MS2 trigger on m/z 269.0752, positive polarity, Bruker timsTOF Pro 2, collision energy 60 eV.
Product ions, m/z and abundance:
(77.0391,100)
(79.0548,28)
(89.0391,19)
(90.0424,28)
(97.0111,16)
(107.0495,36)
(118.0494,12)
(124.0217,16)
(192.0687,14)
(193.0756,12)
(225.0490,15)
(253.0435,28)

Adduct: [M+H-CH3OH]+
Neutral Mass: 300.0932
Precursor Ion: C15H13N2OS+
Fragments: 253.0435 C14H9N2OS+; 225.0490 C13H9N2S+; 124.0217 C6H6NS+; 107.0495 C7H7O+; 89.0391 C7H5+; 79.0548 C6H7+; 77.0391 C6H5+
Formula: C16H16N2O2S
Smiles: c1(NC(=O)C(OC)c2ccccc2)sc(CC)cc1C#N
